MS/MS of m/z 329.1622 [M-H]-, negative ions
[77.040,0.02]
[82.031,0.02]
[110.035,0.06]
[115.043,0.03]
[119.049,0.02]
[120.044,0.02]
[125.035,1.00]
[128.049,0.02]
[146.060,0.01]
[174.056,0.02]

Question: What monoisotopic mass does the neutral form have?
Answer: 330.1692
Question: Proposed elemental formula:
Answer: C17H22N4O3
Question: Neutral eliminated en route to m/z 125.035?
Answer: C12H16N2O
Question: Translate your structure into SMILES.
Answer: Cc1noc(C(NC(=O)C(C)NC(=O)c2ccccc2)C(C)C)n1
Question: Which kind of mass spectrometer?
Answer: Bruker timsTOF Pro 2
Question: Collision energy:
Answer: 60 eV
Question: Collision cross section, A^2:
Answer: 183.8
